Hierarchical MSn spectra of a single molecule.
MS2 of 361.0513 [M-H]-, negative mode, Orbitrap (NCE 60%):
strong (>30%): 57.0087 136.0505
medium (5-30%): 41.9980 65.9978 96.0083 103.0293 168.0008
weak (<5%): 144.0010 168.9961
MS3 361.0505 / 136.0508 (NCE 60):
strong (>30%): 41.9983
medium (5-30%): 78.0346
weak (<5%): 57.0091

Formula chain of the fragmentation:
C16H11ClFN4O3-, minus C10H5ClFNO2 gives C6H6N3O-
Q: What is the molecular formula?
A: C16H12ClFN4O3
Q: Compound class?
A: Organoheterocyclic compounds > Pyrrolidines > Phenylpyrrolidines
Q: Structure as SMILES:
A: O=C(NNC1CC(=O)N(c2ccc(F)c(Cl)c2)C1=O)c1ccncc1
Q: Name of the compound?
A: N'-[1-(3-chloro-4-fluorophenyl)-2,5-dioxopyrrolidin-3-yl]pyridine-4-carbohydrazide
